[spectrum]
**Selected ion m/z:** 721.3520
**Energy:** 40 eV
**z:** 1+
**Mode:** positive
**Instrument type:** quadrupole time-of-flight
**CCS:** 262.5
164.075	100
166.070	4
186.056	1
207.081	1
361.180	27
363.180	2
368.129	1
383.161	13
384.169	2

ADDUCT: [2M+H]+
FORMULA: C16H28N2O5S
SMILES: CC(NC(=O)NCC1CCCCS1(=O)=O)C1CC(C(=O)O)C1(C)C
